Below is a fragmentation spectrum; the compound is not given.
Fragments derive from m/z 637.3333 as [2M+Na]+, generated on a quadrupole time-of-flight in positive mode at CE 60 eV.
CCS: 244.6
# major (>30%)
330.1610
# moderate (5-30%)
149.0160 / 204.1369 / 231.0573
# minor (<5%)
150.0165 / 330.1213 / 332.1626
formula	C16H25N3OS
smiles	Cc1ccc(SC(C(=O)N2CCCCC2C)C(C)C)nn1
